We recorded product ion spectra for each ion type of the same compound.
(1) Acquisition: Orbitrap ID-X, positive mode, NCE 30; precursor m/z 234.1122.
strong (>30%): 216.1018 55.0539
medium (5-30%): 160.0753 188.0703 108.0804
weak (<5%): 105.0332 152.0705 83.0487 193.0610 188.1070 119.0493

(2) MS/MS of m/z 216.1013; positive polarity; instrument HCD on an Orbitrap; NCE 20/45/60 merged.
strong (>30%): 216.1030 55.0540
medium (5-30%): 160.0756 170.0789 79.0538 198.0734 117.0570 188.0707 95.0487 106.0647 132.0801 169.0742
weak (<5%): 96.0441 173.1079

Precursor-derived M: 233.1049 from 234.1122 as [M+H]+; 233.1046 from 216.1013 as [M+H-H2O]+.
Question: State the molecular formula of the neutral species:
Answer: C13H15NO3
Question: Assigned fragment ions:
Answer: from the [M+H]+ precursor, 216.1018 C13H14NO2+, 188.0703 C11H10NO2+, 160.0753 C10H10NO+, 108.0804 C7H10N+, 55.0539 C4H7+
Question: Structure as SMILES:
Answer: Cc1ccc(C(=O)O)cc1NC(=O)C1CCC1
